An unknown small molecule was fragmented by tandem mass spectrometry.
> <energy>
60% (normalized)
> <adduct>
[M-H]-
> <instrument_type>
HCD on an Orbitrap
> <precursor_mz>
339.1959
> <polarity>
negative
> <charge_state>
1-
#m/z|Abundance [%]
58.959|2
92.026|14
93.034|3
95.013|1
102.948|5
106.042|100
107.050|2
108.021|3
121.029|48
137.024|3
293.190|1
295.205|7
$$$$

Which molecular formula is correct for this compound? C22H28O3. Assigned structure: C(CCCCC)Cc1ccc(CCc2cccc(O)c2C(=O)O)cc1.
